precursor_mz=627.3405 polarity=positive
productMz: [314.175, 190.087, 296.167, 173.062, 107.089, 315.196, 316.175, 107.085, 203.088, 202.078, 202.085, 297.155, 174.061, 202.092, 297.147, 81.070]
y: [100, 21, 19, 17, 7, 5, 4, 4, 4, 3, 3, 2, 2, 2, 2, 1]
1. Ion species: [2M+H]+
2. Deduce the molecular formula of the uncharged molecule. C19H23NO3
3. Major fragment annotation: 314.175 C19H24NO3+, 296.167 C19H22NO2+, 190.087 C11H12NO2+, 107.085 C8H11+
4. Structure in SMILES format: C12CCCC(CNC(=O)c3cc4cc(C)c(C)cc4o3)(CO1)C2
5. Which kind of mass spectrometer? Bruker timsTOF Pro 2
6. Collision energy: 40 eV
7. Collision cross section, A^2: 267.7
